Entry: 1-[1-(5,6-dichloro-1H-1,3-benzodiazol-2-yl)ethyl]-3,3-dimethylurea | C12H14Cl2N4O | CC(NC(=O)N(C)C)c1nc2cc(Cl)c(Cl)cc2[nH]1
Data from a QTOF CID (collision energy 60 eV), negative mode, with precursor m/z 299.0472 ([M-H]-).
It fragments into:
**Weak, <5%** 209.964 / 147.982
**Medium, 5-30%** 148.991 / 139.030 / 121.981 / 113.015 / 86.004
**Strong, >30%** 210.984 / 175.007
CCS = 168.8
